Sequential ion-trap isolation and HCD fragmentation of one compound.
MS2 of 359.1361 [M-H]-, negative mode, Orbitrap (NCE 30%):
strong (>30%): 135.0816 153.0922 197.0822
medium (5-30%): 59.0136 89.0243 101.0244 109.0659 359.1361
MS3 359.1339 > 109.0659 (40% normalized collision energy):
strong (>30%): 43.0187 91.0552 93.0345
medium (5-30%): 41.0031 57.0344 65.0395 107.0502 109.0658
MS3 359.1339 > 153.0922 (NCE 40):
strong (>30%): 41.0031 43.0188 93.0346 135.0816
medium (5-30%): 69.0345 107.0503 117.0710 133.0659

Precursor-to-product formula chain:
C16H23O9- -(C9H14O8)-> C7H9O-
C16H23O9- -(C7H10O7)-> C9H13O2-
{"formula": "C16H24O9", "smiles": "CC1CCC2C(C(=O)O)=COC(OC3OC(CO)C(O)C(O)C3O)C12", "name": "8-Epideoxyloganic acid", "reported_from": "Argylia radiata, Nepeta cataria, Pedicularis verticillata, Pedicularis kansuensis, among others"}
